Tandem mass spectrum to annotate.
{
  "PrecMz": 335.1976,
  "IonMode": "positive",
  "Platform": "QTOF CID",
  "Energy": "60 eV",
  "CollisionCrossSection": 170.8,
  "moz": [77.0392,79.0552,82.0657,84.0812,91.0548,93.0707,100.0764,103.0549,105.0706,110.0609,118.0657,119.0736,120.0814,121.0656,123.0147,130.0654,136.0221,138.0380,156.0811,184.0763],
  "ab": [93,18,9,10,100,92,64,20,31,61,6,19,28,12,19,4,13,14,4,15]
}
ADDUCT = [M+H]+
FORMULA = C18H26N2O4
RDBE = 7
SMILES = CCOCc1ccc(CNC(=O)C2(O)CCCN(C(C)=O)C2)cc1
